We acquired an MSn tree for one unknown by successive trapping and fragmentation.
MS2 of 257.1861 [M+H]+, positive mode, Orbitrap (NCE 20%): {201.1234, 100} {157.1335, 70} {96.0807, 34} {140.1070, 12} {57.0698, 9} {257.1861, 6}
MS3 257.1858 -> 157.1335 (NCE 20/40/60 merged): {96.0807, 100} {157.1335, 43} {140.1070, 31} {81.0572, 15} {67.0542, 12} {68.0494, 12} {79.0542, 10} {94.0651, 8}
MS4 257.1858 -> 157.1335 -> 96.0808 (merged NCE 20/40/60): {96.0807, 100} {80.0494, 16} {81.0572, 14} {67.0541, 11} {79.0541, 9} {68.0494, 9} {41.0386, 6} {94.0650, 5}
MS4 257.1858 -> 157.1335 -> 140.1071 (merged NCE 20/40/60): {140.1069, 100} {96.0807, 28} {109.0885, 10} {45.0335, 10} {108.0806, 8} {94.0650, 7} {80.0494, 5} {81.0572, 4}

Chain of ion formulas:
C13H25N2O3+ -(C5H8O2)-> C8H17N2O+ -(C2H7NO)-> C6H10N+
C13H25N2O3+ -(C5H8O2)-> C8H17N2O+ -(H3N)-> C8H14NO+
Which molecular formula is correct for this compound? C13H24N2O3. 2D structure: CC(C)(C)OC(=O)N1CCC2(CC1)CNCCO2.
